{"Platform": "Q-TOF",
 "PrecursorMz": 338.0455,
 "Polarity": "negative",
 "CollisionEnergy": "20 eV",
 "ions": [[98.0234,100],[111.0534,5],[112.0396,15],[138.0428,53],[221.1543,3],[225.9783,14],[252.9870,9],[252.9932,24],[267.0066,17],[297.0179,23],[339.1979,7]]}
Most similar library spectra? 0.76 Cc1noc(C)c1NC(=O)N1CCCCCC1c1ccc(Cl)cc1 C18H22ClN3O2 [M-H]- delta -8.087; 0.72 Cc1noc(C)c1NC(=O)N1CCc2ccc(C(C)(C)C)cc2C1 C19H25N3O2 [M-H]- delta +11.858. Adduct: [M-H]-. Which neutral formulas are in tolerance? C19H11F2NOS (-0.5 ppm), C9H9F4N7OS (+0.7 ppm), C15H15Cl2N3O2 (-4.0 ppm), C8H14ClF4N5OS (-4.7 ppm); 102 CHNOPSFCl formulas within 10 ppm. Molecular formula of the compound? C15H15Cl2N3O2. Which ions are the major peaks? 297.0179 C13H11Cl2N2O2-. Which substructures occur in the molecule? urea; benzene ring; aryl chloride. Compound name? 5,6-dichloro-N-(3,5-dimethyl-1,2-oxazol-4-yl)-1,2,3,4-tetrahydroisoquinoline-2-carboxamide. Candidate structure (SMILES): Cc1noc(C)c1NC(=O)N1CCc2c(ccc(Cl)c2Cl)C1.
